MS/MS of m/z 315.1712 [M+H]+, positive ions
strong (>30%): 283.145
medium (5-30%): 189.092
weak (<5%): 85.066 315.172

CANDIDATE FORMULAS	C11H28ClN4O2P (+0.3 ppm), C18H22N2O3 (+2.8 ppm), C14H28ClFO4 (-6.7 ppm); 35 CHNOPSFCl formulas within 10 ppm
FORMULA	C18H22N2O3
NEUTRAL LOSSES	CH4O (methanol) to 283.145
SMILES	COC1(c2noc(-c3cccc(C4CCCOC4)c3)n2)CCC1
INSTRUMENT	Bruker timsTOF Pro 2
COLLISION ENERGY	20 eV
CCS	178.0
